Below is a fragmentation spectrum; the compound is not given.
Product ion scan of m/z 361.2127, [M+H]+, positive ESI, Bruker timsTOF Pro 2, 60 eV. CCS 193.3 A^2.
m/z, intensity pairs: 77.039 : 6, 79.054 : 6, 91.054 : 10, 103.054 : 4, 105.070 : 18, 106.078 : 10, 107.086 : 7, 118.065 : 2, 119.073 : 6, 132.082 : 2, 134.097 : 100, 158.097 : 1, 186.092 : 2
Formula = C20H28N2O4
Groups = carboxylic acid; amide; lactam; benzene ring
Smiles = CCCC(CNC(=O)C1CCC(=O)N(c2ccc(C)c(C)c2)C1)C(=O)O
